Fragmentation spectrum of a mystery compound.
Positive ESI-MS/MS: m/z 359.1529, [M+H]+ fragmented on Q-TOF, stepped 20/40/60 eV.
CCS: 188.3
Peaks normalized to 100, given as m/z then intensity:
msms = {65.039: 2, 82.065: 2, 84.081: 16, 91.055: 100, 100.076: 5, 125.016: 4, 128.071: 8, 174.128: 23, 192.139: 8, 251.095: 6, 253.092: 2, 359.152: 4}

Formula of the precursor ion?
C20H24ClN2O2+
Write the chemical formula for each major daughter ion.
251.095 C13H16ClN2O+, 192.139 C12H18NO+, 174.128 C12H16N+, 128.071 C6H10NO2+, 125.016 C7H6Cl+, 100.076 C5H10NO+, 91.055 C7H7+, 84.081 C5H10N+
Annotate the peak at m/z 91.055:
C7H7+
Formula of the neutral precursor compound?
C20H23ClN2O2
Double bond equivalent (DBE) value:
10
Tentative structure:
O=C(NCc1cccc(Cl)c1)N1CCC(OCc2ccccc2)CC1
